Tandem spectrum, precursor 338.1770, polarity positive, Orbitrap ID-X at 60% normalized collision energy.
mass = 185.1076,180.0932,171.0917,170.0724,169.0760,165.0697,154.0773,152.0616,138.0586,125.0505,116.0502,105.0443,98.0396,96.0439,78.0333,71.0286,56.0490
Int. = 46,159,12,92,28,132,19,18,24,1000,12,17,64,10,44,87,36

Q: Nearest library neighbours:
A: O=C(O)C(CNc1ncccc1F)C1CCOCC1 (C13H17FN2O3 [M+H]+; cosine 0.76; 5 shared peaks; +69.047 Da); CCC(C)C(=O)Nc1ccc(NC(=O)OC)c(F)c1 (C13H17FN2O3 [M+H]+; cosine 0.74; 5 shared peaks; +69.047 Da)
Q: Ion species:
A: [M+H]+
Q: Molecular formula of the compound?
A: C19H20FN5
Q: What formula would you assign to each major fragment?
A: 185.1076 C12H13N2+, 180.0932 C9H11FN3+, 125.0505 C6H6FN2+, 56.0490 C3H6N+
Q: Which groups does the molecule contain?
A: benzene ring, imidazole, pyrimidine, aryl fluoride
Q: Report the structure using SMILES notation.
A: CCc1ncnc(N2CC(n3c(C4CC4)nc4ccccc43)C2)c1F
